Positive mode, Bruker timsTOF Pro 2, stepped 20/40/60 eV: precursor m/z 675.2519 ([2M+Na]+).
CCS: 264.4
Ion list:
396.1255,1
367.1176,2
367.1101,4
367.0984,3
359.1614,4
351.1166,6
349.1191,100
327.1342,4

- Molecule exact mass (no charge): 326.1300
- Based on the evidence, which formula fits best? C15H22N2O4S
